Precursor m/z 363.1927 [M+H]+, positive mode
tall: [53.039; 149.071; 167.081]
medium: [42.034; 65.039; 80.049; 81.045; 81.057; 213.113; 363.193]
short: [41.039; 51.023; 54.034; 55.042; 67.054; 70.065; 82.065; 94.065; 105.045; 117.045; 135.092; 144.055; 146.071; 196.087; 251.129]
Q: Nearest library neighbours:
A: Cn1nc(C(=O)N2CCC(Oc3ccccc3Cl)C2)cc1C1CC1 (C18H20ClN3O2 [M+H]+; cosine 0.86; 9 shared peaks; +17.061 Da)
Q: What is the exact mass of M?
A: 362.1855
Q: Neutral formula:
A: C20H22N6O
Q: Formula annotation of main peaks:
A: 213.113 C12H13N4+; 149.071 C8H9N2O+; 81.045 C4H5N2+; 53.039 C4H5+; 42.034 C2H4N+
Q: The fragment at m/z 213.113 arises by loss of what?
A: C8H10N2O
Q: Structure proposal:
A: Cn1nc(C(=O)Nc2nc3ccccc3nc2N2CCCC2)cc1C1CC1
Q: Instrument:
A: Orbitrap ID-X, MSn scans merged into one pseudo-MS2
Q: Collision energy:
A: stepped or merged NCE 20/30/40/60
